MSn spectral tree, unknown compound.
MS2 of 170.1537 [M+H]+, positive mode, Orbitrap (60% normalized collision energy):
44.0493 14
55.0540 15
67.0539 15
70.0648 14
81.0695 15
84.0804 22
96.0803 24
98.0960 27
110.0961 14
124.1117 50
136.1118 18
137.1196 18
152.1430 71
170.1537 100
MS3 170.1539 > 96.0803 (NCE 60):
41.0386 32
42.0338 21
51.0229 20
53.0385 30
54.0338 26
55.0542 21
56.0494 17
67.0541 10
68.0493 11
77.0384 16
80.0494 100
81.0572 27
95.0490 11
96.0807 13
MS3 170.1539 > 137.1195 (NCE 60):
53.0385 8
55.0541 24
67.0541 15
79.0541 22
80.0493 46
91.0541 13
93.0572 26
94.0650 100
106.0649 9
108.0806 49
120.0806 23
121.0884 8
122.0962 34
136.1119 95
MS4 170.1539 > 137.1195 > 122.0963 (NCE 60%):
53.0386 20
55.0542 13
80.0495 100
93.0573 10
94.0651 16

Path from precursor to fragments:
C10H20NO+ -(C4H10O)-> C6H10N+
C10H20NO+ -(CH5O)-> C9H15N+ -(CH3)-> C8H12N+
{"formula": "C10H19NO", "np_class": "Alkaloids / Lysine alkaloids / Quinolizidine alkaloids", "smiles": "OCC1CCCN2CCCCC12", "name": "Lupinine", "main_family": "Fabaceae"}
